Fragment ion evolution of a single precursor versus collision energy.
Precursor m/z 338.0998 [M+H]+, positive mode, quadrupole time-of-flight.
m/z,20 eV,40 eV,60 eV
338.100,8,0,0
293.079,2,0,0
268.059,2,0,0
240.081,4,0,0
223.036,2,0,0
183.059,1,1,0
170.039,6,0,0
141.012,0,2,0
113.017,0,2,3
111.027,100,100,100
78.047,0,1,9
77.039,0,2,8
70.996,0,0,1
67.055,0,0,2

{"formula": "C15H19N3O2S2", "smiles": "Cc1csc(CNC(=O)Cc2csc(NC(=O)C(C)C)n2)c1"}
